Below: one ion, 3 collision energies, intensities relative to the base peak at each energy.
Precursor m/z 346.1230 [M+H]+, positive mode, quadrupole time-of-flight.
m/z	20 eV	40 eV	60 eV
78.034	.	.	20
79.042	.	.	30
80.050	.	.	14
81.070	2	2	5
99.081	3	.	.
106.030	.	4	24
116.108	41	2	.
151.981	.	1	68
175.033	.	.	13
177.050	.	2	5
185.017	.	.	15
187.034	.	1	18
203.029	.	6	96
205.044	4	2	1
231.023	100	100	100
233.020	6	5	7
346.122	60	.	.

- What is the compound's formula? C17H19N3O3S
- Which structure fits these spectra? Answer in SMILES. O=C(Nc1ccsc1C(=O)NCC1CCCCO1)c1ccncc1
